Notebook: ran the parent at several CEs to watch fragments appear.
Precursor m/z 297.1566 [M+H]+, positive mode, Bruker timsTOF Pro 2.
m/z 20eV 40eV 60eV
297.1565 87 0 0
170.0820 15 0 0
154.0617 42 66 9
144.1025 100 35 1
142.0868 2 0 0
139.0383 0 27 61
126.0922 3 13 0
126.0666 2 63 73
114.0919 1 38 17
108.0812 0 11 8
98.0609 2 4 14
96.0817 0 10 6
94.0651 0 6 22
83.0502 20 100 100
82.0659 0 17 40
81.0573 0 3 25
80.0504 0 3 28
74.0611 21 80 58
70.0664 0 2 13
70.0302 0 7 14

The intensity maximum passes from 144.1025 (C7H14NO2+) at low energy to 83.0502 (C5H7O+) at high energy.
1. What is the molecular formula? C13H20N4O4
2. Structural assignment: COc1nn(C)cc1NC(=O)N1CCOC2(CCOC2)C1
